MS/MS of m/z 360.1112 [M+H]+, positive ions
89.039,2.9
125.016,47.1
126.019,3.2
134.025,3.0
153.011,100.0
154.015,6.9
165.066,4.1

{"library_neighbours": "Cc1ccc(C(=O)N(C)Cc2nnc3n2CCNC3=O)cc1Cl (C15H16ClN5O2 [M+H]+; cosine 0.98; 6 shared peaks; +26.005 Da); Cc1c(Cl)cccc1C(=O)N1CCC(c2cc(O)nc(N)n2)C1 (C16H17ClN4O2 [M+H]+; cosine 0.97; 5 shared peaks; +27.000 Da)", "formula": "C18H18ClN3O3", "rdbe": "11", "smiles": "CNC(=O)c1ncoc1C1C2CC1N(C(=O)c1cc(Cl)ccc1C)C2", "instrument": "Bruker timsTOF Pro 2", "collision_energy": "40 eV", "ccs": "175.2"}
